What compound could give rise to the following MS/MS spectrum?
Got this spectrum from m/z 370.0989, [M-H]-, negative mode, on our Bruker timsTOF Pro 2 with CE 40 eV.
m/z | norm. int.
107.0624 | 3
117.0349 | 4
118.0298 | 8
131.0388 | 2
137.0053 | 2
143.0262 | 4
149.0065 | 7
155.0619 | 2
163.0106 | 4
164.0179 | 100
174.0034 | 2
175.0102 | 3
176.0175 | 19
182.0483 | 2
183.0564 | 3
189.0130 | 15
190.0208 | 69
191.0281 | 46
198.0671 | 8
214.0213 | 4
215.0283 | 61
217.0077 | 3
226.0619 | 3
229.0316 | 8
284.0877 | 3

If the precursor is [M-H]-, then M = 370.0989 + 1.0073 = 371.1062 Da.
114 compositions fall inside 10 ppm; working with C17H17N5O3S (+2.6 ppm; RDBE 12).
Major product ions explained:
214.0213 C9H4N5S-, loss of C8H12O3
191.0281 C9H7N2OS-, loss of C8H9N3O2
190.0208 C7H4N5S-, loss of C10H12O3
189.0130 C9H5N2OS-, loss of C8H11N3O2
176.0175 C9H6NOS-, loss of C8H10N4O2
107.0624 C6H7N2-, loss of C11H9N3O3S
Formula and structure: C17H17N5O3S; CC1(Cn2cc(C(=O)Nc3nc(-c4cccc(O)c4)cs3)nn2)COC1
